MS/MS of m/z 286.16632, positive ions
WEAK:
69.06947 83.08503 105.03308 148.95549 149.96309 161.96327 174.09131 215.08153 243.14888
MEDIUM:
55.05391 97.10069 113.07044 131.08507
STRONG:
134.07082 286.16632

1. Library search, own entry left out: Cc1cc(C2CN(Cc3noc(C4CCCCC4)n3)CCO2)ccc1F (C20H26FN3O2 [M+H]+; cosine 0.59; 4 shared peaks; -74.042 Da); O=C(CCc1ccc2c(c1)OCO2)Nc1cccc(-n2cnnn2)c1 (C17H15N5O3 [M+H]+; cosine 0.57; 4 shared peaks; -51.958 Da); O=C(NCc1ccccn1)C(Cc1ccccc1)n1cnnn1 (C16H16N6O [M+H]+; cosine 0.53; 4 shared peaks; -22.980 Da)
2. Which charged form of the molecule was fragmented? [M+H]+
3. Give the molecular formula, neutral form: C15H19N5O
4. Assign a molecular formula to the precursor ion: C15H20N5O+
5. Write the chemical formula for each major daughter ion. 174.09131 C11H12NO+, 97.10069 C7H13+, 69.06947 C5H9+, 55.05391 C4H7+
6. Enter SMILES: c1ccc(NC(=O)CC2CCCCC2)cc1-n1cnnn1
7. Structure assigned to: 2-CYCLOHEXYL-N-[3-(1H-1,2,3,4-TETRAAZOL-1-YL)PHENYL]ACETAMIDE
8. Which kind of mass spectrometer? Orbitrap ID-X
9. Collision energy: NCE 30
